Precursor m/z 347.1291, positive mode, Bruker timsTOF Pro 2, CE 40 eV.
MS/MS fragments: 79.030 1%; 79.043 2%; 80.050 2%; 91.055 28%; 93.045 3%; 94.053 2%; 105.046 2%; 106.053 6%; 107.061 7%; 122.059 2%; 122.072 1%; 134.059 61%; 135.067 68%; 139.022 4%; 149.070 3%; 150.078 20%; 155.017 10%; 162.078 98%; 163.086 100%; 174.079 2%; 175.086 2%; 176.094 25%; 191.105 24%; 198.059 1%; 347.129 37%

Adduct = [M+Na]+
Formula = C18H17FN4O
Smiles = O=C1CN(c2nc(C)ccc2C#N)CCN1Cc1cccc(F)c1
